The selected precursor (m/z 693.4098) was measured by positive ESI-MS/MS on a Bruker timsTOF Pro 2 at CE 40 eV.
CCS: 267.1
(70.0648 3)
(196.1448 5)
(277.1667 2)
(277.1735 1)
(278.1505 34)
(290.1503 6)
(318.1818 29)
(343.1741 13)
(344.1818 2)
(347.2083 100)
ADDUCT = [2M+H]+
FORMULA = C18H26N4O3
DIAGNOSTIC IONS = 70.0648 = pyrrolinium (proline/pyrrolidine immonium)
SMILES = C(C)(C)c1nc(C2CCN(C(=O)C3CC(=O)N(C4CC4)C3)CC2)no1
